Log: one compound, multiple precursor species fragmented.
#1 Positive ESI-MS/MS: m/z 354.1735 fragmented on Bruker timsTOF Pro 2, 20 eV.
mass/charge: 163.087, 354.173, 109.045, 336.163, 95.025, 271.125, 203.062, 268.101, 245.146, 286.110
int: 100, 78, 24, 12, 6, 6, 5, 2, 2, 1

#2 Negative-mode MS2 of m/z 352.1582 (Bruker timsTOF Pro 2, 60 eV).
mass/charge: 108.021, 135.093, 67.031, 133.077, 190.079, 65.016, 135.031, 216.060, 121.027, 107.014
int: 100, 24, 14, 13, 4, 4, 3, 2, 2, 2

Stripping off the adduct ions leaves 353.1662 from 354.1735 as [M+H]+, 353.1655 from 352.1582 as [M-H]-.
Q: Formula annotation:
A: C19H20FN5O
Q: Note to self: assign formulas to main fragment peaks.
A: from the [M+H]+ precursor, 336.163 C19H19FN5+; 203.062 C11H8FN2O+; 163.087 C9H11N2O+; 109.045 C7H6F+; 95.025 C4H3N2O+
Q: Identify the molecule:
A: 1-cyclopentyl-N-{1-[(4-fluorophenyl)methyl]-1H-pyrazol-5-yl}-1H-pyrazole-3-carboxamide
Q: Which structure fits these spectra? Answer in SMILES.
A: O=C(Nc1ccnn1Cc1ccc(F)cc1)c1ccn(C2CCCC2)n1
